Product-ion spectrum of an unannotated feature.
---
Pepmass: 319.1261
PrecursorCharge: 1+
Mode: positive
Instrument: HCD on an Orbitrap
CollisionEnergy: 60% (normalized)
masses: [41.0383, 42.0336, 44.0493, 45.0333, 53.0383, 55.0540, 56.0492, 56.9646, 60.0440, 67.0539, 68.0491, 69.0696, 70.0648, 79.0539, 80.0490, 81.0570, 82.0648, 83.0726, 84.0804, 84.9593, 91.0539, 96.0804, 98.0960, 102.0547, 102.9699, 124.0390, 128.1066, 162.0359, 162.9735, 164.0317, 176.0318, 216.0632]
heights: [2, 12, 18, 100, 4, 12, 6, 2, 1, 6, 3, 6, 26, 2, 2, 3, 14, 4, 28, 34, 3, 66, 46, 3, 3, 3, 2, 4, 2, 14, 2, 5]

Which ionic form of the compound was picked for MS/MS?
[M+H]+
Write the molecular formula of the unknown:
C14H17F3N2O3
Which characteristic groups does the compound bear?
amide; methoxy; pyridine; pyrrolidine; trifluoromethyl
SMILES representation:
C1CC(COc2cccc(C(F)(F)F)n2)CN1C(=O)COC
Compound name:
2-methoxy-1-[3-({[6-(trifluoromethyl)pyridin-2-yl]oxy}methyl)pyrrolidin-1-yl]ethan-1-one
